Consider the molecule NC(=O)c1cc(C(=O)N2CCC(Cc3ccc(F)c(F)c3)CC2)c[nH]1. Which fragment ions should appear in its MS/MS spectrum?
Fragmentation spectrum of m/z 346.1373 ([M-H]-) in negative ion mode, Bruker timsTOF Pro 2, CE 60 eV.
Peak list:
strong (>30%): 200.081 175.089 175.087 153.051 127.036 121.040 108.031 94.029 90.023
medium (5-30%): 303.141 303.135 133.042 127.039 117.046 113.021 108.035 94.031 93.024 93.022 92.013
